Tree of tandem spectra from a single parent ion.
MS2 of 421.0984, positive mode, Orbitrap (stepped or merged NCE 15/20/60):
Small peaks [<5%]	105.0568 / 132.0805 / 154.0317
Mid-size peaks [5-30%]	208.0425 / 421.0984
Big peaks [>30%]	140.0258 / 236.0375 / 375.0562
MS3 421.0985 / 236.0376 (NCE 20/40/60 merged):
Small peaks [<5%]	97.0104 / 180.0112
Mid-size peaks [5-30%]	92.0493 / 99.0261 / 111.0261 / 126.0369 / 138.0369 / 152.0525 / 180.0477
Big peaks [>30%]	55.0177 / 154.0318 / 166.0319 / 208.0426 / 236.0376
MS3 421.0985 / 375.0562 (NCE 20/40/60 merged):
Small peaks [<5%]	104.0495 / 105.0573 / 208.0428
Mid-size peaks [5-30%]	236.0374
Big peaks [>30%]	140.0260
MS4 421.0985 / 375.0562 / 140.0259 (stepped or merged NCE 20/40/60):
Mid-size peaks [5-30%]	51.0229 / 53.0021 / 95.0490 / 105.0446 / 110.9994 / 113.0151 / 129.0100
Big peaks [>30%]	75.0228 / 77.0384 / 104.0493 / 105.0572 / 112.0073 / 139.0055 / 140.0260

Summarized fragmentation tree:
C20H22ClN2O4S+, minus C9H12ClNO gives C11H10NO3S+
C20H22ClN2O4S+, minus C2H6O gives C18H16ClN2O3S+, minus C11H9NO3S gives C7H7ClN+
1. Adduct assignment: [M+H]+
2. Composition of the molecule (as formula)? C20H21ClN2O4S
3. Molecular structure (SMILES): c1(NC(=O)C2CC(=O)N(c3ccc(Cl)cc3)C2)sc(C)c(C)c1C(=O)OCC
4. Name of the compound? ethyl 2-({[1-(4-chlorophenyl)-5-oxopyrrolidin-3-yl]carbonyl}amino)-4,5-dimethylthiophene-3-carboxylate
